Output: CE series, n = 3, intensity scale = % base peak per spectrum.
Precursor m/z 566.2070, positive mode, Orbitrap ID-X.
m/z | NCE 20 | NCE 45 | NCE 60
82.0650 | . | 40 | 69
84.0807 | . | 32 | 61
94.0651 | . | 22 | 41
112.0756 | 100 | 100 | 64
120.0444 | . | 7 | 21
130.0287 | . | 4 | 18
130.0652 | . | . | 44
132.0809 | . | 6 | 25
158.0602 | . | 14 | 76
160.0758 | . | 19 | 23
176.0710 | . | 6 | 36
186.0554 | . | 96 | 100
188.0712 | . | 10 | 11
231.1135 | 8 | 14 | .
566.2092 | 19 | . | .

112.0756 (C6H10NO+) dominates at low energy and 186.0554 (C11H8NO2+) at high energy.
In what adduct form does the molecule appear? [M+H]+. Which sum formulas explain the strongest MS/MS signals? 231.1135 C13H15N2O2+, 188.0712 C11H10NO2+, 186.0554 C11H8NO2+, 176.0710 C10H10NO2+, 160.0758 C10H10NO+, 158.0602 C10H8NO+, 132.0809 C9H10N+, 130.0652 C9H8N+. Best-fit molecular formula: C31H28ClN7O2. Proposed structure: CN(C)CC=CC(=O)Nc1cccc(C(=O)Nc2cccc(Nc3ncc(Cl)c(-c4c[nH]c5ccccc45)n3)c2)c1. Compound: THZ2.
